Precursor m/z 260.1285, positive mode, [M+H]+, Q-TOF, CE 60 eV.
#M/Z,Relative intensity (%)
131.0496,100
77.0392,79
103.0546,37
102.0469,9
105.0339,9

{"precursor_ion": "C15H18NO3+", "fragments": "131.0496 C9H7O+, 103.0546 C8H7+, 102.0469 C8H6+, 77.0392 C6H5+", "formula": "C15H17NO3", "smiles": "C(C1CCOC1=O)N(C)Cc1cc2ccccc2o1", "name": "3-({[(1-benzofuran-2-yl)methyl](methyl)amino}methyl)oxolan-2-one"}
